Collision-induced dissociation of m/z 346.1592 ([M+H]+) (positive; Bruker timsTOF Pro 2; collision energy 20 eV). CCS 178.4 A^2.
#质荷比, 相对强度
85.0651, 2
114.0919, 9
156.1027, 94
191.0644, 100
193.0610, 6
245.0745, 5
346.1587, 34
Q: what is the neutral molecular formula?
C18H23N3O2S
Major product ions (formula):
245.0745 C13H13N2OS+; 191.0644 C10H11N2S+; 156.1027 C8H14NO2+; 114.0919 C6H12NO+
Any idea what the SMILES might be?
Cc1csc(-c2cccc(NC(=O)CCNC(=O)C(C)(C)C)c2)n1
